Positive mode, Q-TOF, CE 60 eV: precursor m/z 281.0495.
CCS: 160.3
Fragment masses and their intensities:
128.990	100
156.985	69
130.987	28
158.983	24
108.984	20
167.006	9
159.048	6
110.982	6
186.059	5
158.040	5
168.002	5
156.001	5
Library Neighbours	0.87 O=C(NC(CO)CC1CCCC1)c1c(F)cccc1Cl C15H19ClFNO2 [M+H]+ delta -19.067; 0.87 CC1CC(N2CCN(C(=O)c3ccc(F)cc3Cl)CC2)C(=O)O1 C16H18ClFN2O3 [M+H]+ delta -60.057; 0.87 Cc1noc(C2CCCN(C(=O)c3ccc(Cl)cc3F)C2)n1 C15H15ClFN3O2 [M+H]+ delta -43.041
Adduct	[M+H]+
Neutral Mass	280.0415
Formula	C13H10ClFN2O2
Smiles	COc1ccc(NC(=O)c2cc(Cl)ccc2F)cn1
Name	5-chloro-2-fluoro-N-(6-methoxypyridin-3-yl)benzamide
